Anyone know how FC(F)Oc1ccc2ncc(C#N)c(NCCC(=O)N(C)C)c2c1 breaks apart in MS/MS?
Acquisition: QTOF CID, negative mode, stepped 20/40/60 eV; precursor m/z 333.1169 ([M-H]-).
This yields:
LARGE [over 30%]: m/z 234.0484 [C11H6F2N3O-]; 333.1173 [C16H15F2N4O2-]
MEDIUM [5 to 30%]: m/z 166.0416 [C10H4N3-]; 179.0495; 184.0515 [C10H6N3O-]; 214.0422 [C11H5FN3O-]
SMALL [up to 5%]: m/z 86.0614 [C4H8NO-]; 178.0410 [C11H4N3-]; 183.0439; 186.0473 [C10H5FN3-]; 194.0363 [C11H4N3O-]; 247.0566
